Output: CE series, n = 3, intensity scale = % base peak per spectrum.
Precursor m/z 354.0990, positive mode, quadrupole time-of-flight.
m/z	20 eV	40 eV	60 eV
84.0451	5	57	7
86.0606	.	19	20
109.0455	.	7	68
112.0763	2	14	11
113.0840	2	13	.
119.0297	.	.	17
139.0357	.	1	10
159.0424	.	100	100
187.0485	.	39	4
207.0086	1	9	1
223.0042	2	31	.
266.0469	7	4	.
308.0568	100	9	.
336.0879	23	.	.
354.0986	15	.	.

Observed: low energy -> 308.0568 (C12H13F3NO3S+) base peak; high energy -> 159.0424 (C8H6F3+) base peak.
ADDUCT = [M+H]+
FRAGMENTS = 336.0879 C14H17F3NO3S+; 308.0568 C12H13F3NO3S+; 223.0042 C8H6F3O2S+; 159.0424 C8H6F3+; 119.0297 C8H4F+; 113.0840 C6H11NO+; 112.0763 C6H10NO+; 86.0606 C4H8NO+
FORMULA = C14H18F3NO4S
SMILES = Cc1ccc(S(=O)(=O)N2CCOCC2CCO)cc1C(F)(F)F
